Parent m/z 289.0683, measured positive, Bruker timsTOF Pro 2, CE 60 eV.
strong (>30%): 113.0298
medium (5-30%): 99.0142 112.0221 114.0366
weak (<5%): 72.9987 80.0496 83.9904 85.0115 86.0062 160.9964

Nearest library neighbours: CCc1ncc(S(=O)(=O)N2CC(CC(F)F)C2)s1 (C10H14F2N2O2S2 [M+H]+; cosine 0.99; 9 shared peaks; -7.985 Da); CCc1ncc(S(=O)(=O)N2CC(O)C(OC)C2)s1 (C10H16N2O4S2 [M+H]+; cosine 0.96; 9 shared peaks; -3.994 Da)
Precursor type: [M+H]+
Composition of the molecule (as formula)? C11H16N2O3S2
Compute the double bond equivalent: 5
Deduced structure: CCc1ncc(S(=O)(=O)N2CC3(CCOC3)C2)s1
